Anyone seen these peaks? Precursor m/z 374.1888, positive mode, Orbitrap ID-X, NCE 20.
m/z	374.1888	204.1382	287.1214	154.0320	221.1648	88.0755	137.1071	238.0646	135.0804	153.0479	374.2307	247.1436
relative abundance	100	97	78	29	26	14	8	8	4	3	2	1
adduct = [M+H]+
formula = C20H27N3O2S
smiles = CCc1csc(CC(=O)NC(CN2CCOCC2)c2ccc(C)cc2)n1
